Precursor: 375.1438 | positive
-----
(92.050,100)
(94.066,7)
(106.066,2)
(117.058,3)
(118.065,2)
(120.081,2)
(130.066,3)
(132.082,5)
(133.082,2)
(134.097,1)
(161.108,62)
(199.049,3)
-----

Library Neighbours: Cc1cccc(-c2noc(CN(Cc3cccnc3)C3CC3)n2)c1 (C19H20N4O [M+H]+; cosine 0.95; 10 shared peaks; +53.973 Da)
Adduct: [M+H]+
Formula: C19H17F3N4O
Fragments: 92.050 C6H6N+
Groups: tertiary amine, benzene ring, pyridine, trifluoromethyl
Smiles: FC(F)(F)c1ccc(-c2noc(CN(Cc3cccnc3)C3CC3)n2)cc1
Instrument: Bruker timsTOF Pro 2
Collision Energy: 40 eV
Ccs: 185.2
